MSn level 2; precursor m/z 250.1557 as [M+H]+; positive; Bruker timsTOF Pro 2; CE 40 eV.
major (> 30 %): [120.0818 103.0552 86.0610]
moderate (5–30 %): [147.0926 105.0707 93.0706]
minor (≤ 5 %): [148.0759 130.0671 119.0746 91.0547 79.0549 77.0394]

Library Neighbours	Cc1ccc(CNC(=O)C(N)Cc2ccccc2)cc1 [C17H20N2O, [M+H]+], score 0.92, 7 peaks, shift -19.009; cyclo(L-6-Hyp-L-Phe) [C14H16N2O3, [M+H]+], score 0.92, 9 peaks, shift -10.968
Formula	C13H19N3O2
Fragments	147.0926 C9H11N2+; 120.0818 C8H10N+; 105.0707 C8H9+; 103.0552 C8H7+; 93.0706 C7H9+; 91.0547 C7H7+; 86.0610 C4H8NO+
Diagnostic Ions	91.0547 = benzyl/tropylium; 77.0394 = phenyl
Smiles	NC(CNC(=O)C1COCCN1)c1ccccc1
Name	N-(2-amino-2-phenylethyl)morpholine-3-carboxamide
